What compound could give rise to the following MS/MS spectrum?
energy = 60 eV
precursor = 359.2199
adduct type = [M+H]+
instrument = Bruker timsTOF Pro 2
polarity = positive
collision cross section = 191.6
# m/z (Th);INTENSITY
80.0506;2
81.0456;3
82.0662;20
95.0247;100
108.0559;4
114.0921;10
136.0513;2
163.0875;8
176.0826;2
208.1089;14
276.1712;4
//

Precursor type [M+H]+; M(neutral) = 359.2199 - 1.0073 = 358.2126 Da.
We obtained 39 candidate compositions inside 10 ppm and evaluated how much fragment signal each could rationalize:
C15H27FN6O3 -0.7 ppm, 97%
C16H31N4O3P -2.1 ppm, 96%
C18H26N6O2 +2.5 ppm, 100%
Equal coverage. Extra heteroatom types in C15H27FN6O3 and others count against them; C18H26N6O2 stands (+2.5 ppm, RDBE 9).
Interpreting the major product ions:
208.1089 C10H14N3O2+, loss of C8H13N3
163.0875 C9H11N2O+, loss of C9H16N4O
114.0921 C6H12NO+, loss of C12H15N5O
95.0247 C4H3N2O+, loss of C14H24N4O
82.0662 C5H8N+, loss of C13H19N5O2
Substructures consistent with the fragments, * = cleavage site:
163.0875 *C(=O)c1ccn(C2CCCC2)n1
114.0921 *CC1CC(OC)CN1*
95.0247 *C(=O)c1ccn(*)n1
Confirmed: COC1CC(Cn2ccc(N)n2)N(C(=O)c2ccn(C3CCCC3)n2)C1 (C18H26N6O2).
